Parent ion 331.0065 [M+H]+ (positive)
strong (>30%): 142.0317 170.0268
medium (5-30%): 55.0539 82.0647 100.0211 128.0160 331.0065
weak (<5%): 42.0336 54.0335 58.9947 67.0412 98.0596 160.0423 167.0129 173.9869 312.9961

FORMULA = C13H12Cl2N2O2S
PRECURSOR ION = C13H13Cl2N2O2S+
FRAGMENTS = 170.0268 C7H8NO2S+; 142.0317 C6H8NOS+; 100.0211 C4H6NS+
NAME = N-(2,4-dichlorophenyl)-2-[(4,5-dimethyl-1,3-oxazol-2-yl)sulfanyl]acetamide
SMILES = S(CC(=O)Nc1ccc(Cl)cc1Cl)c1nc(C)c(C)o1
INSTRUMENT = Orbitrap ID-X
COLLISION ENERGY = merged NCE 20/30/60
